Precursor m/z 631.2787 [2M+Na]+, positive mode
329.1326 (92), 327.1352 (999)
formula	C13H24N2O4S
instrument	Bruker timsTOF Pro 2
collision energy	20 eV
ccs	247.6
